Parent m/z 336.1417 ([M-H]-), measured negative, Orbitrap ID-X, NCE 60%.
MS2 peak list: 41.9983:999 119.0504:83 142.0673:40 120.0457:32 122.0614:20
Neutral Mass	337.1489
Candidate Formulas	C18H21F2NO3 (+0.1 ppm), C12H22F2N5O2P (+3.1 ppm), C21H23NOS (-3.1 ppm); 22 CHNOPSFCl formulas within 5 ppm
Formula	C18H21F2NO3
